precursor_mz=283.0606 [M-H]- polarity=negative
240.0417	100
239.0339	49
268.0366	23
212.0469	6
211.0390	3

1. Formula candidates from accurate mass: C10H13N4O4P (+1.5 ppm), C16H12O5 (-2.1 ppm), C7H14F2N6S2 (-3.8 ppm); 23 CHNOPSFCl formulas within 5 ppm
2. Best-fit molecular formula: C16H12O5
3. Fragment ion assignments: 268.0366 C15H8O5-; 240.0417 C14H8O4-; 239.0339 C14H7O4-
4. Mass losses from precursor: CH3 (a methyl radical) to 268.0366
5. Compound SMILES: COc1c(O)c(C)cc2c1C(=O)c1c(O)cccc1C2=O
6. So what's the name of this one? Obtusifolin
7. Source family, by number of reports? Fabaceae
8. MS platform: Orbitrap ID-X
9. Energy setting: 60% (normalized)
